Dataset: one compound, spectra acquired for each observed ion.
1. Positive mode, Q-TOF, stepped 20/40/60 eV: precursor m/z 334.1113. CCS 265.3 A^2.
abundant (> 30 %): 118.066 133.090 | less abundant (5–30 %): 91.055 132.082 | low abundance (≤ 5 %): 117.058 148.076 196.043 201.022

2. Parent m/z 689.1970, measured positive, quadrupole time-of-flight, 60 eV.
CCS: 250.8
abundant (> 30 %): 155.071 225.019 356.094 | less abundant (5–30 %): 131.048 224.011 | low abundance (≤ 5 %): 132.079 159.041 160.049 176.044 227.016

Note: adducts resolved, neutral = 333.1040 from 334.1113 as [M+H]+; 333.1039 from 689.1970 as [2M+Na]+.
Formula: C17H19NO4S
Fragments: from the [2M+Na]+ precursor, 356.094 C17H19NNaO4S+; 225.019 C8H10NaO4S+; 160.049 C8H9NaO2+
Smiles: c1cccc2c1CC(C)N2S(=O)(=O)c1ccc(OC)cc1OC
